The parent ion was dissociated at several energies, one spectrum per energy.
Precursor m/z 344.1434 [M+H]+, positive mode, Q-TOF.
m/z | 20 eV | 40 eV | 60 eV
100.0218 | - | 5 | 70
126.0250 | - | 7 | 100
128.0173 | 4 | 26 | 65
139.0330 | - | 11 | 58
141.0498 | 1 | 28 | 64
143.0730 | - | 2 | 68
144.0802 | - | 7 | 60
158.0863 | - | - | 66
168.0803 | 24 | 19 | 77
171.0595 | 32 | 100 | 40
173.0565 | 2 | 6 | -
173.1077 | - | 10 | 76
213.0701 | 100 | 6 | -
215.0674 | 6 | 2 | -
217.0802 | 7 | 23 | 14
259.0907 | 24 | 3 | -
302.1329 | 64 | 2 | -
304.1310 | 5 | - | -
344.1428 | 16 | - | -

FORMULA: C18H21N3O2S
SMILES: C#Cc1cccc(N(C)Cc2csc(N(CCOC)C(C)=O)n2)c1
